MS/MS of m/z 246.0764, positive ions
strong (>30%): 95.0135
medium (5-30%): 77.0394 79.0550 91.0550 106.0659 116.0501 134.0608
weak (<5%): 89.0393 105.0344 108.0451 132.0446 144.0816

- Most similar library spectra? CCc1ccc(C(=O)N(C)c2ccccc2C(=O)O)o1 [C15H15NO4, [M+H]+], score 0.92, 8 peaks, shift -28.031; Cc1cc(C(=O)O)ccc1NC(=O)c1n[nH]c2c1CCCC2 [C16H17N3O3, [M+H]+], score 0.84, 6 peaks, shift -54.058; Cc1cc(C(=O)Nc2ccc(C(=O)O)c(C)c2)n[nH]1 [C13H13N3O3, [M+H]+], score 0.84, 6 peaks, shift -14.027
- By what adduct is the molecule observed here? [M+H]+
- Exact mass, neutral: 245.0688
- Formula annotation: C13H11NO4
- What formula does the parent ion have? C13H12NO4+
- What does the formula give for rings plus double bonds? 9
- Which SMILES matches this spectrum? CN(C(=O)c1ccco1)c1ccccc1C(=O)O
- Instrument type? Bruker timsTOF Pro 2
- Which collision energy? 40 eV
- CCS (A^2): 147.2
